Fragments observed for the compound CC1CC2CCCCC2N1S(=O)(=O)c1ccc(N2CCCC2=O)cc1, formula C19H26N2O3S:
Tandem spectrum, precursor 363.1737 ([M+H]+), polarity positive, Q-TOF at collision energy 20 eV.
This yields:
mz,intensity
363.1740,94
269.0778,6
267.0803,100
243.0616,2
241.0643,29
226.0359,5
224.0381,85
176.0714,2
160.0768,2
138.1283,4
123.1177,25
81.0702,14
Ion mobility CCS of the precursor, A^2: 185.6
